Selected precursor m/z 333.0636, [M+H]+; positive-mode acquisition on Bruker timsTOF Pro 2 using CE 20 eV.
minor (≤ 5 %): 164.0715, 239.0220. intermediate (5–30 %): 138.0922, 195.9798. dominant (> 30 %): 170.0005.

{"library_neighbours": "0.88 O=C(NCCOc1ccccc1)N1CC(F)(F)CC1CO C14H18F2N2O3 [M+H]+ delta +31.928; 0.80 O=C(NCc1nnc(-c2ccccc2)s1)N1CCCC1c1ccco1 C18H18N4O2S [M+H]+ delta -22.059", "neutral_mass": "332.0555", "candidate_formulas": "C12H11F3N4O2S (+2.5 ppm), C9H9F5N4O4 (+5.8 ppm), C14H12ClF3N2O2 (+7.2 ppm); 102 CHNOPSFCl formulas within 10 ppm", "formula": "C12H11F3N4O2S", "fragments": "239.0220 C6H6F3N4OS+, 195.9798 C4HF3N3OS+, 170.0005 C3H3F3N3S+, 138.0922 C8H12NO+", "smiles": "O=C(NCCOc1ccccc1)Nc1nnc(C(F)(F)F)s1", "name": "1-(2-phenoxyethyl)-3-[5-(trifluoromethyl)-1,3,4-thiadiazol-2-yl]urea"}
